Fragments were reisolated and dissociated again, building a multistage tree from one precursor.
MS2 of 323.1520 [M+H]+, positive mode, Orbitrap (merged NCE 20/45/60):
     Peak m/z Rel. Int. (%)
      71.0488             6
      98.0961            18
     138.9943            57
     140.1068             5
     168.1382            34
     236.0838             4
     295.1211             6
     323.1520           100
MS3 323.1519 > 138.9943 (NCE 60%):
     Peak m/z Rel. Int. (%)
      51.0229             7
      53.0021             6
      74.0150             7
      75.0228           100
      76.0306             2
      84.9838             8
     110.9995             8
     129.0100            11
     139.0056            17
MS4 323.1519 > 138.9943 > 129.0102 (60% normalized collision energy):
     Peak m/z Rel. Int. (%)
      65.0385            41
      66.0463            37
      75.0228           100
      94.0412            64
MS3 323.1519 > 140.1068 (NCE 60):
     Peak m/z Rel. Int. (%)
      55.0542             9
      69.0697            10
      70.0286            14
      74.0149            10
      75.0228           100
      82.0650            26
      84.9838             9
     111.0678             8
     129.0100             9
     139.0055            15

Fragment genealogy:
C17H24ClN2O2+ -(C10H20N2O)-> C7H4ClO+
C17H24ClN2O2+ -(C9H10ClNO)-> C8H14NO+
- What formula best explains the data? C17H23ClN2O2
- Resolved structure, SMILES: O=C(NCC1CCN(C2CCOC2)CC1)c1ccccc1Cl
